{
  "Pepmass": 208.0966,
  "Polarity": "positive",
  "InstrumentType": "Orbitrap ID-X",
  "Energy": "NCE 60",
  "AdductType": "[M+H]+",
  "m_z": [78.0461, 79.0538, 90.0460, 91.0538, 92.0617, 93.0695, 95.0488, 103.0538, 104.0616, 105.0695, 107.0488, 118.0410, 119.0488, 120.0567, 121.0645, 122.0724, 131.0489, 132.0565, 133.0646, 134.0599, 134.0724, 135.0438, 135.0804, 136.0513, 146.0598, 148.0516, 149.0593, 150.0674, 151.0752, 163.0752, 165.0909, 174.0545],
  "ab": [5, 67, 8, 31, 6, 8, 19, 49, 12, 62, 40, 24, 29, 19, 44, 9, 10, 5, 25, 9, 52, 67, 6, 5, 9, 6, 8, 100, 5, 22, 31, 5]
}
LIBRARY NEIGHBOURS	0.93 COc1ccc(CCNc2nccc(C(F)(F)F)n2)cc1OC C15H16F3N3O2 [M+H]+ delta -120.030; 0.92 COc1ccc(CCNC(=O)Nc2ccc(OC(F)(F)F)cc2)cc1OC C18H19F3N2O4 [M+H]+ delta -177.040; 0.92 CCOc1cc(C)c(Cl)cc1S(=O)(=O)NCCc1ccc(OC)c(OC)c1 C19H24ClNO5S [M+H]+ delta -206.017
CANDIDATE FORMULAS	C11H13NO3 (-1.1 ppm), C6H14ClN5O (+3.1 ppm), C5H14N5O2P (+3.9 ppm); 4 CHNOPSFCl formulas within 5 ppm
FORMULA	C11H13NO3
SMILES	C1Cc2cc(OC)c(OC)cc2C(=O)N1
NAME	Corydaldine
REPORTED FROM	Aristolochia littoralis, Aristolochia elegans
